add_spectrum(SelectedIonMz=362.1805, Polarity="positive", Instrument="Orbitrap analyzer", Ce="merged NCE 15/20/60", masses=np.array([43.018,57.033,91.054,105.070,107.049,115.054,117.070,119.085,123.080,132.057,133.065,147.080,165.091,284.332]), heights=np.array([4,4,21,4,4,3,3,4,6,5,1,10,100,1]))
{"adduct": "[M+NH4]+", "formula": "C16H24O8", "class": "Organooxygen compounds / Carbohydrates and carbohydrate conjugates", "groups": "alcohol; methoxy; glycoside; benzene ring", "name": "2-[2-hydroxy-1-(4-methoxyphenyl)propoxy]-6-(hydroxymethyl)oxane-3,4,5-triol", "smiles": "COc1ccc(C(OC2OC(CO)C(O)C(O)C2O)C(C)O)cc1"}
